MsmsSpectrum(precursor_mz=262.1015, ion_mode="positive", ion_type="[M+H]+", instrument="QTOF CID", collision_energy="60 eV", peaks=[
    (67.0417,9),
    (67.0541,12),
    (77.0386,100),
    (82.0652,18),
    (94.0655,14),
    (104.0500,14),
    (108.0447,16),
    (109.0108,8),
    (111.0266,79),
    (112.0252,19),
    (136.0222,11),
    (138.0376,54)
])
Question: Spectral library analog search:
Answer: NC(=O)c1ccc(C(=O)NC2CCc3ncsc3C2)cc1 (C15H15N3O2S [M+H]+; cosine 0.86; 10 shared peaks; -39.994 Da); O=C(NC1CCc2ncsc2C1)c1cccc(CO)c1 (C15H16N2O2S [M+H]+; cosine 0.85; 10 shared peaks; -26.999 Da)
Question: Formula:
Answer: C13H15N3OS
Question: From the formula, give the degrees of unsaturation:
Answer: 8
Question: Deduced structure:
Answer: Cc1c[nH]cc1C(=O)NC1CCc2ncsc2C1
